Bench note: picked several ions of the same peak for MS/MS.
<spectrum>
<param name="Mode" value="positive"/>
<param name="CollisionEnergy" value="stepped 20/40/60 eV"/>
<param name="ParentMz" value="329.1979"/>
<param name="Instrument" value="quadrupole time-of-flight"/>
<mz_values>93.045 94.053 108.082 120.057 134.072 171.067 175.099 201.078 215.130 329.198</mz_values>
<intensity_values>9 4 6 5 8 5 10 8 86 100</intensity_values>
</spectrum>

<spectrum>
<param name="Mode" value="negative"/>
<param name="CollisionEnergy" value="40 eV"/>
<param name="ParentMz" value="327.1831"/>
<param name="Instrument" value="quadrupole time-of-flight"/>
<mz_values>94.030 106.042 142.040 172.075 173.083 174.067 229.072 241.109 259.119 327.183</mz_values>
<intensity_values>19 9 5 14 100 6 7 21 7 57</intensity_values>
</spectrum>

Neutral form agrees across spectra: 328.1906 from 329.1979 as [M+H]+, 328.1904 from 327.1831 as [M-H]-.
{"formula": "C18H24N4O2", "fragments": "from the [M-H]- precursor, 241.109 C13H13N4O-, 229.072 C11H9N4O2-, 173.083 C9H9N4-, 106.042 C5H4N3-, 94.030 C5H4NO-", "smiles": "CCC(OC1CCCC1)C(=O)Nc1cc(C)nn1-c1ccncc1"}
